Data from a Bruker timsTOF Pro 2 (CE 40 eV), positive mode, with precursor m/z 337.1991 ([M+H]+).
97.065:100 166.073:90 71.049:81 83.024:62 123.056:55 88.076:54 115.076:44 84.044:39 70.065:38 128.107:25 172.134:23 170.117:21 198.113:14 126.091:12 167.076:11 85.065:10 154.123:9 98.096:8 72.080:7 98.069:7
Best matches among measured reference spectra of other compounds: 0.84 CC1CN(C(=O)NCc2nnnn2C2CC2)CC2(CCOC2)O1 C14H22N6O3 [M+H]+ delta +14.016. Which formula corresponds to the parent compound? C15H24N6O3. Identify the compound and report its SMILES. n1nc(CNC(=O)N2CC(C)OC3(CCOC3C)C2)n(C2CC2)n1. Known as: N-[(1-cyclopropyl-1H-1,2,3,4-tetrazol-5-yl)methyl]-1,7-dimethyl-2,6-dioxa-9-azaspiro[4.5]decane-9-carboxamide.
